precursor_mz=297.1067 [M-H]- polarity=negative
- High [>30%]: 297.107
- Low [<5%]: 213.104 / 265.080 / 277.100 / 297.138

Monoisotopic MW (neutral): 298.1140
Chemical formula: C11H17F3N2O4
Note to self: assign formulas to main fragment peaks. 277.100 C11H15F2N2O4-
Functional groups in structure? carboxylic acid, methoxy, urea, piperidine, trifluoromethyl
Proposed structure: COC1(C(=O)O)CCN(C(=O)N(C)CC(F)(F)F)CC1
MS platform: Orbitrap ID-X
CE: NCE 20%
